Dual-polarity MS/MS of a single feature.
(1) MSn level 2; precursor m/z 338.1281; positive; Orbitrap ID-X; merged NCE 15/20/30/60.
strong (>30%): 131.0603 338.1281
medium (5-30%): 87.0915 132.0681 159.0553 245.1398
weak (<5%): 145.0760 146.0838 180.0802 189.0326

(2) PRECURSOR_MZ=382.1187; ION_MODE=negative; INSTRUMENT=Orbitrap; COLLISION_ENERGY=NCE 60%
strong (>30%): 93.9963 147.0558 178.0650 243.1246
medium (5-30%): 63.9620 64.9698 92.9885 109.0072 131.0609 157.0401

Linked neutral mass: 337.1208 from 338.1281 as [M+H]+, 337.1205 from 382.1187 as [M+HCOO]-
Formula: C14H19N5O3S
Fragments: from the [M+H]+ precursor, 245.1398 C13H17N4O+, 159.0553 C9H7N2O+, 132.0681 C8H8N2+, 131.0603 C8H7N2+, 87.0915 C4H11N2+
Smiles: c1[nH]c2ncccc2c1CC(=O)N1CCN(S(=O)(=O)NC)CC1
